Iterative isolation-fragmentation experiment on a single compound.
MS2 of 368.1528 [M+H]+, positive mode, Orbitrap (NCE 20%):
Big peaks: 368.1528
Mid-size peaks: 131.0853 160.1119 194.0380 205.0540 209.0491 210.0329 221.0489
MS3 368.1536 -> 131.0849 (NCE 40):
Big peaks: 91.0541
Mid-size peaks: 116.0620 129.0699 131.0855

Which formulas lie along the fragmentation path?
C19H22N5OS+ -(C9H11N5OS)-> C10H11+
Formula: C19H21N5OS
Smiles: Cn1cc(-c2nc(C(=O)N3CC(CN)C(c4ccccc4)C3)cs2)cn1
